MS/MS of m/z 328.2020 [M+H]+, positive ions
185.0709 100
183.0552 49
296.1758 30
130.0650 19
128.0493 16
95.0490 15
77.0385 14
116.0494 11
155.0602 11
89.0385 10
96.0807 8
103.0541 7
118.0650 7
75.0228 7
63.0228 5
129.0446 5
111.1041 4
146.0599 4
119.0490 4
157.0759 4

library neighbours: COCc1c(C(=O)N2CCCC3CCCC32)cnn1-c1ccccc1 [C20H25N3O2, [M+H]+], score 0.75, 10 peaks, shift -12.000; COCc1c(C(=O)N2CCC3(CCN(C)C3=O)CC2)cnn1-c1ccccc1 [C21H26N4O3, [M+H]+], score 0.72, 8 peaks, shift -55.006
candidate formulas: C19H25N3O2 (+0.1 ppm), C11H27ClFN7O (-0.7 ppm), C14H28F3N3S (-2.7 ppm), C13H31Cl2N5 (-2.8 ppm); 14 CHNOPSFCl formulas within 5 ppm
formula: C19H25N3O2
fragments: 296.1758 C18H22N3O+; 185.0709 C11H9N2O+; 183.0552 C11H7N2O+
rdbe: 9
smiles: COCc1c(C(=O)N2CC(C)CC(C)C2)cnn1-c1ccccc1
instrument: Orbitrap ID-X, MSn scans merged into one pseudo-MS2
collision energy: NCE 20/30/40/60 merged
